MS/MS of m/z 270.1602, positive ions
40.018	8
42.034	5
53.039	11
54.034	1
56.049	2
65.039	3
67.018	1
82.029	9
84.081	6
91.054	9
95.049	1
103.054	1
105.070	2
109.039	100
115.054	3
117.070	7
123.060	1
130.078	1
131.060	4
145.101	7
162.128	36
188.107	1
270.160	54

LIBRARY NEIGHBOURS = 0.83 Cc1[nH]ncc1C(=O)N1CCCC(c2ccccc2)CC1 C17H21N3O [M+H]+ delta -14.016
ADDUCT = [M+H]+
CANDIDATE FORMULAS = C16H19N3O (+0.4 ppm), C8H21ClFN7 (-0.7 ppm), C8H23N5O3S (+2.8 ppm), C13H20FN3O2 (-3.8 ppm)
FORMULA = C16H19N3O
GROUPS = amide, benzene ring, piperidine, pyrazole
SMILES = Cc1[nH]ncc1C(=O)N1CCC(c2ccccc2)CC1
INSTRUMENT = Orbitrap ID-X, MSn scans merged into one pseudo-MS2
COLLISION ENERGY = merged NCE 20/30/40/45/60
